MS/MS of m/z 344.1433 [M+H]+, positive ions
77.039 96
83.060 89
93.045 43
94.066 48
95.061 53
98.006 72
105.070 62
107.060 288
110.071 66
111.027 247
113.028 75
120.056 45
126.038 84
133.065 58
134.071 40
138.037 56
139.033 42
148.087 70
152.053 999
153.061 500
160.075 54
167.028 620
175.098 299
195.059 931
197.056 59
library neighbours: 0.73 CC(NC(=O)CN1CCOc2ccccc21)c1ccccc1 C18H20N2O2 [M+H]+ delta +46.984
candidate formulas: C13H24F3N3S2 (-1.0 ppm), C12H27Cl2N5S (-1.2 ppm), C18H21N3O2S (+1.7 ppm), C11H18FN9OS (+6.2 ppm), C11H21F3N5O2P (-7.2 ppm); 59 CHNOPSFCl formulas within 10 ppm
formula: C18H21N3O2S
fragments: 195.059 C9H11N2OS+, 167.028 C7H7N2OS+, 153.061 C8H11NS+, 152.053 C8H10NS+, 111.027 C6H7S+, 107.060 C6H7N2+, 83.060 C4H7N2+, 77.039 C6H5+
rdbe: 10
smiles: Cc1nc2c(s1)C(NC(=O)NC1c3ccccc3CC1O)CCC2
instrument: Bruker timsTOF Pro 2
collision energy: 60 eV
ccs: 184.2
